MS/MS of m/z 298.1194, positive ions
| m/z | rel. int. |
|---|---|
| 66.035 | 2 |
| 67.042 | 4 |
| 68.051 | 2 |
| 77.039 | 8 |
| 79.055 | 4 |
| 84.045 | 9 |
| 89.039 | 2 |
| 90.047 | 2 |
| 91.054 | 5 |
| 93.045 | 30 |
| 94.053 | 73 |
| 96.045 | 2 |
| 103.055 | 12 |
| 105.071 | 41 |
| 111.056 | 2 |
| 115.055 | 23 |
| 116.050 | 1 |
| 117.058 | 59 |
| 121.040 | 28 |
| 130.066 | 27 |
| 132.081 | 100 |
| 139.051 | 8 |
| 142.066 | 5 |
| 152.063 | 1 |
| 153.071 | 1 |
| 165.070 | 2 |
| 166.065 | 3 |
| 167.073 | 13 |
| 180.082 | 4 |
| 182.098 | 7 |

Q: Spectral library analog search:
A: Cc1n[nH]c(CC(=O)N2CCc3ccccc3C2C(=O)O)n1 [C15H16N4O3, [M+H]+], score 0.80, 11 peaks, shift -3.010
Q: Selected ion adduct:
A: [M+H]+
Q: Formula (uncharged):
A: C16H15N3O3
Q: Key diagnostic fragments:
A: 91.054 = benzyl/tropylium; 77.039 = phenyl
Q: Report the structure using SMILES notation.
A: O=C(O)C1c2ccccc2CCN1C(=O)Cc1cncnc1
Q: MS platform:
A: Bruker timsTOF Pro 2
Q: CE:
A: 60 eV
Q: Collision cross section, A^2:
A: 174.3
